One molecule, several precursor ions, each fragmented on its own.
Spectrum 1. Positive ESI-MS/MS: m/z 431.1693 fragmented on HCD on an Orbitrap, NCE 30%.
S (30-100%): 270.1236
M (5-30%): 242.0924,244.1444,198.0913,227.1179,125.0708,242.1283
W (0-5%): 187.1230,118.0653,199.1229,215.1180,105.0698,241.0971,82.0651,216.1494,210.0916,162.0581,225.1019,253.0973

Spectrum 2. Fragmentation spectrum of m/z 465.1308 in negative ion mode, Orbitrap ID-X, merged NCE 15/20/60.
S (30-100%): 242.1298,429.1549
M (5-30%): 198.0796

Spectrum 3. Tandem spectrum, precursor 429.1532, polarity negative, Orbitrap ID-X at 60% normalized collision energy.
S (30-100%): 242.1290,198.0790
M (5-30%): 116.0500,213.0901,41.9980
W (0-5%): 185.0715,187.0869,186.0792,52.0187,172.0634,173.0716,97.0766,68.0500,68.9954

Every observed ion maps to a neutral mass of 430.1620 from 431.1693 as [M+H]+; 430.1614 from 465.1308 as [M+Cl]-; 430.1605 from 429.1532 as [M-H]-.
1. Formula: C22H21F3N4O2
2. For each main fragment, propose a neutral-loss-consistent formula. from the [M-H]- precursor, 242.1290 C14H16N3O-, 198.0790 C12H10N2O-, 185.0715 C11H9N2O-, 116.0500 C8H6N-, 41.9980 CNO-
3. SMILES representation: Cc1cccc(C2=NC3(CCN(C(=O)Nc4ccccc4C(F)(F)F)CC3)NC2=O)c1
